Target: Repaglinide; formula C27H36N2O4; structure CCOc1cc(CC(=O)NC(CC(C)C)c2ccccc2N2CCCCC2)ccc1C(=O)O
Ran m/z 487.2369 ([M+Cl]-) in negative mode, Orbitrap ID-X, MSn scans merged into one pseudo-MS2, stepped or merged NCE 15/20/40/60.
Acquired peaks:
+++ [>30%]: 107.0498 [C7H7O-] 135.0813 [C9H11O-] 451.2582 [C27H35N2O4-]. ++ [5-30%]: 106.0421 379.2369 407.2692 [C26H35N2O2-] 487.2334.
